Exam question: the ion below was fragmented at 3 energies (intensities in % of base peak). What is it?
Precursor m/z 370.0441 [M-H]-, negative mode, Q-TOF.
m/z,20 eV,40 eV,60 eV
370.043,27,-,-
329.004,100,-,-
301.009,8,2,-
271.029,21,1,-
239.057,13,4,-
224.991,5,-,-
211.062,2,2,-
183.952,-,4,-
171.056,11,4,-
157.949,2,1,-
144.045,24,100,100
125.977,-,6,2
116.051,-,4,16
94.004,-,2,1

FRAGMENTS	329.004 C13H7N5O2S2-; 171.056 C10H7N2O-
FORMULA	C16H13N5O2S2
SMILES	C=CCSc1nnc(NC(=O)c2nn(-c3ccccc3)ccc2=O)s1
NAME	4-oxo-1-phenyl-N-[5-(prop-2-en-1-ylsulfanyl)-1,3,4-thiadiazol-2-yl]-1,4-dihydropyridazine-3-carboxamide
